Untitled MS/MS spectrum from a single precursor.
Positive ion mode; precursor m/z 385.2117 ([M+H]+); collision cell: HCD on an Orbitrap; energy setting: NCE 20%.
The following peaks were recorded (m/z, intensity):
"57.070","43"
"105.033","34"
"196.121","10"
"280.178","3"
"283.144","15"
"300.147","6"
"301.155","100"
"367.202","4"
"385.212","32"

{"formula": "C22H28N2O4", "smiles": "CCOc1cc(NC(=O)C(C)(C)C)c(OCC)cc1NC(=O)c1ccccc1"}
